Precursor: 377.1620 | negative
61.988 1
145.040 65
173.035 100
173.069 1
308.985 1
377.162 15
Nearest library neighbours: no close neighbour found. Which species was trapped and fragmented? [M-H]-. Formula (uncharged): C21H22N4O3. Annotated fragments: 173.035 C9H5N2O2-; 145.040 C8H5N2O-. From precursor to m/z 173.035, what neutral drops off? C12H16N2O. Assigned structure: C1CCN(C(=O)Cn2c(=O)[nH]c3ccccc32)CCN1C(=O)c1ccccc1. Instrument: Orbitrap ID-X. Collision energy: NCE 30%.
